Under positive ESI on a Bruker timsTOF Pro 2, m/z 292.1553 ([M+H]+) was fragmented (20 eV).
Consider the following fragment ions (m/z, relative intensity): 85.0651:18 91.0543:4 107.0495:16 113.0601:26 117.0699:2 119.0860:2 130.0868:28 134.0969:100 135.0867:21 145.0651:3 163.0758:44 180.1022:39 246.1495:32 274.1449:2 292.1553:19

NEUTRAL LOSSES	CH2O2 (formic acid (or H2O + CO)) to 246.1495
FORMULA	C16H21NO4
SMILES	O=C(NC(CC)(C(=O)O)c1ccccc1)C1CCCOC1
